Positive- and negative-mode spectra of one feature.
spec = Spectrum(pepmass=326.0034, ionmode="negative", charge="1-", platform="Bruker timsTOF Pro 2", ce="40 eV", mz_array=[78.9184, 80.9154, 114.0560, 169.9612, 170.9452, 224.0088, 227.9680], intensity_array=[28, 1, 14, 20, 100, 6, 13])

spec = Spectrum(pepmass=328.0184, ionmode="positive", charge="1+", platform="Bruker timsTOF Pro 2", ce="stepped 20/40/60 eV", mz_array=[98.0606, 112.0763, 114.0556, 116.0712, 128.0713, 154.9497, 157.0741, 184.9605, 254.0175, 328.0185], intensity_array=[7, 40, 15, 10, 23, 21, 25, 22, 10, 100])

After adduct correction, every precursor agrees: 327.0107 from 326.0034 as [M-H]-, 327.0111 from 328.0184 as [M+H]+.
1. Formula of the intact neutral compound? C13H14BrNO4
2. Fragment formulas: from the [M+H]+ precursor, 184.9605 C7H6BrO+; 157.0741 C7H11NO3+; 154.9497 C6H4Br+; 128.0713 C6H10NO2+; 112.0763 C6H10NO+
3. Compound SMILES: O=C(O)C1CCN(C(=O)COc2ccc(Br)cc2)C1
